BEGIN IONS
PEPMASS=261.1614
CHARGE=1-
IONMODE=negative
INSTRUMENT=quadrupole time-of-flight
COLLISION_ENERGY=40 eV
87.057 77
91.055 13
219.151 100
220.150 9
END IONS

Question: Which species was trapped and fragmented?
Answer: [M-H]-
Question: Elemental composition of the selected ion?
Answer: C15H21N2O2-
Question: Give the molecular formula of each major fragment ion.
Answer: 219.151 C13H19N2O-, 91.055 C7H7-, 87.057 C3H7N2O-
Question: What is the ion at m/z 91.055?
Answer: C7H7-
Question: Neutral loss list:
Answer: C2H2O (ketene) to 219.151
Question: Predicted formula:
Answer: C15H22N2O2
Question: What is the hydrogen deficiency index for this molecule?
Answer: 6
Question: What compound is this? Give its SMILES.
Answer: C(=O)(NC(C)CCc1ccccc1)C(C)NC(C)=O
